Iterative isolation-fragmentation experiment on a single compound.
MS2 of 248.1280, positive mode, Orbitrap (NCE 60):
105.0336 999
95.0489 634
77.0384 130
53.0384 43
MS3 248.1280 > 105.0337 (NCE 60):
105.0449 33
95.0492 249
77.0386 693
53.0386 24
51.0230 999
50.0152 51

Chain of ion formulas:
C14H18NO3+ -(C7H13NO2)-> C7H5O+
Adduct: [M+H]+
State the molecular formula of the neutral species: C14H17NO3
Enter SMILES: CC1(C(=O)O)CCN(C(=O)c2ccccc2)CC1
